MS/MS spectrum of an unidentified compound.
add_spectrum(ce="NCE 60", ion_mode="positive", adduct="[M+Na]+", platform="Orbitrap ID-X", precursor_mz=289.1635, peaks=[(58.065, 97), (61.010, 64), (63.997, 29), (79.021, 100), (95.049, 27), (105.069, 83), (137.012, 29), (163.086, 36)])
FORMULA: C13H22N4O2
SMILES: Cc1nc(C(C)(C)NC(=O)NCC2CCCC2)no1
